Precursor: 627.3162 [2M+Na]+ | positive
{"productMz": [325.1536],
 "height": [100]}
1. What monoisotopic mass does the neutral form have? 302.1630
2. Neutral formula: C17H22N2O3
3. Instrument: Bruker timsTOF Pro 2
4. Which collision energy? 40 eV
5. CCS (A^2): 242.4
